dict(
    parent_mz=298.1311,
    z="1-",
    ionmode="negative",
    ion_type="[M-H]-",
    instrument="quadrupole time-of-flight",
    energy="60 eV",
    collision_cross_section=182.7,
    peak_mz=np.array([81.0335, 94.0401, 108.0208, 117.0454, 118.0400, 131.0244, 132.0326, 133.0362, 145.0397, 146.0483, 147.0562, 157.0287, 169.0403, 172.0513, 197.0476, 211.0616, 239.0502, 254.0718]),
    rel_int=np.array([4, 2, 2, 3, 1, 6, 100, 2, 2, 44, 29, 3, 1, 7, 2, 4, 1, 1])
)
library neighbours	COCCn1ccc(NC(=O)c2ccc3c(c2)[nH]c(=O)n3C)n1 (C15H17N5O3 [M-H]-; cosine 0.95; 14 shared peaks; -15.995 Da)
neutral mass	299.1382
formula	C15H17N5O2
rdbe	10
groups	amide, benzene ring, imidazole, pyrazole
smiles	CC(C)n1ccc(NC(=O)c2ccc3[nH]c(=O)n(C)c3c2)n1
